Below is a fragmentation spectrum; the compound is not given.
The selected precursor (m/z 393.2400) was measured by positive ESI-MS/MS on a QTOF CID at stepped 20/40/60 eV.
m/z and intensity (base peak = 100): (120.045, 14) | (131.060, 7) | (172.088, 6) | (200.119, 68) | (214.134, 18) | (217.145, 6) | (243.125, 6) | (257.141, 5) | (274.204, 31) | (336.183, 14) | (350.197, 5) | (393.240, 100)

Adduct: [M+H]+. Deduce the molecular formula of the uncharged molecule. C22H28N6O. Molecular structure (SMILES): CN1CC(c2ccnc(N3CCCC3)n2)C2(C1)CN(C(=O)Cc1ccncc1)C2.
